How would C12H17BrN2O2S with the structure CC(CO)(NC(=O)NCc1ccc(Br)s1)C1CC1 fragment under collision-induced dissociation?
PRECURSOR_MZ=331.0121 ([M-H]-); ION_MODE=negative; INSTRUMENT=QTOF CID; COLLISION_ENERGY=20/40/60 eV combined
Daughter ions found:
{78.9191;100 (Br-), 115.0854;2, 140.0729;7 (C7H10NO2-), 251.0857;13 (C12H15N2O2S-)}
CCS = 170.6
